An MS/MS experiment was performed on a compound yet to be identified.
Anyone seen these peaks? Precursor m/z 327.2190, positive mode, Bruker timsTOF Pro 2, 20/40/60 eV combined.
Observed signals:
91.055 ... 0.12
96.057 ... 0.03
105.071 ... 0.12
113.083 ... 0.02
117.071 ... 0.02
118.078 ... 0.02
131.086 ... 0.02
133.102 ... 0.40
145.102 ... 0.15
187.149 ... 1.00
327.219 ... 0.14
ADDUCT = [M+H]+
FORMULA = C19H26N4O
SMILES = CC(C)c1ccc(C2(C(=O)NC(C)c3nc[nH]n3)CCCC2)cc1
